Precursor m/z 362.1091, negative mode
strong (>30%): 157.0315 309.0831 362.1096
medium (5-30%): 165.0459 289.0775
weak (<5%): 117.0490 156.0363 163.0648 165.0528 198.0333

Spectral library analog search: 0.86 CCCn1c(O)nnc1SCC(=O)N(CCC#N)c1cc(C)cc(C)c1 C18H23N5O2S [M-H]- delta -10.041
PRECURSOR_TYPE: [M-H]-
Possible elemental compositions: C16H18FN5O2S (-0.4 ppm), C15H20ClF2N3O3 (+0.7 ppm), C13H19ClF5N3O (+7.4 ppm), C12H19F5N3O2P (+7.9 ppm); 96 CHNOPSFCl formulas within 10 ppm
Molecular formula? C16H18FN5O2S
IHD? 10
Functional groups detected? amide, nitrile, thioether, benzene ring, aryl fluoride
Compound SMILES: CCCn1c(O)nnc1SCC(=O)N(CCC#N)c1ccccc1F
MS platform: Bruker timsTOF Pro 2
Which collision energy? 20 eV
CCS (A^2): 178.2
